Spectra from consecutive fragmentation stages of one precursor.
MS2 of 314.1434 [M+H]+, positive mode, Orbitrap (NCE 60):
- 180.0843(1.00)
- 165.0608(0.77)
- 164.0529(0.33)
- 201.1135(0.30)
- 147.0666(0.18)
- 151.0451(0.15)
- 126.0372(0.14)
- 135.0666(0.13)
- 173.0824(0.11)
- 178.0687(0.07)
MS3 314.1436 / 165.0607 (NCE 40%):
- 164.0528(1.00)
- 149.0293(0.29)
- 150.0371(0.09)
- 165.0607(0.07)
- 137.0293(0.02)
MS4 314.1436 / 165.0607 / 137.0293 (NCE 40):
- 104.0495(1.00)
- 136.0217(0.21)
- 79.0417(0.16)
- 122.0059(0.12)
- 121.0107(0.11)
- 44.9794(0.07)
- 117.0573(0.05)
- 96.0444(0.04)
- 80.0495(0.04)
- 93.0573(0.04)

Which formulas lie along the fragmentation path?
C16H20N5S+, minus C7H9N4 gives C9H11NS+, minus C2H4 gives C7H7NS+
Identify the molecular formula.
C16H19N5S
Which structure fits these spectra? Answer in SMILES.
C1C(c2nc(CC)cs2)CCCN1c1ncnc2[nH]ccc12
